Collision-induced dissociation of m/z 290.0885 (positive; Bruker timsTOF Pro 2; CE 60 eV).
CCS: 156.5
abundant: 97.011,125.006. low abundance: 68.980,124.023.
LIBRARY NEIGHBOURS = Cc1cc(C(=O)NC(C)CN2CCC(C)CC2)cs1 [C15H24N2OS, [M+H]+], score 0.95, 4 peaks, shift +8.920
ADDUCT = [M+H]+
NEUTRAL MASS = 289.0806
CANDIDATE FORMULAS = C12H19NO3S2 (+2.0 ppm), C6H17Cl2N7O2 (-3.0 ppm), C11H16ClN3O4 (-5.9 ppm), C12H16FNO4S (+9.7 ppm); 36 CHNOPSFCl formulas within 10 ppm
FORMULA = C12H19NO3S2
PRECURSOR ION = C12H20NO3S2+
FRAGMENTS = 125.006 C6H5OS+; 97.011 C5H5S+
SMILES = CCN(C(=O)c1cscc1C)C(C)CS(C)(=O)=O
